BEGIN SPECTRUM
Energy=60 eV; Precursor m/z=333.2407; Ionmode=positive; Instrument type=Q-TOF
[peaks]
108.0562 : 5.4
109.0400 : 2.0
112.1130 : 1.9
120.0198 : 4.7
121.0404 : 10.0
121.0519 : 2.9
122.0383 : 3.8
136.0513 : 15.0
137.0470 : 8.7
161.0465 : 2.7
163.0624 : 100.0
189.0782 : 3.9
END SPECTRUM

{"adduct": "[M+H]+", "neutral_mass": "332.2325", "fragments": "163.0624 C7H7N4O+, 137.0470 C5H5N4O+, 136.0513 C6H6N3O+", "formula": "C17H28N6O", "rdbe": "7", "groups": "secondary amine, aniline nitrogen, urea, piperazine, pyrimidine", "smiles": "CC1(C)C(CNC(=O)Nc2cnc(N3CCNCC3)nc2)C1(C)C", "name": "1-[2-(piperazin-1-yl)pyrimidin-5-yl]-3-[(2,2,3,3-tetramethylcyclopropyl)methyl]urea"}
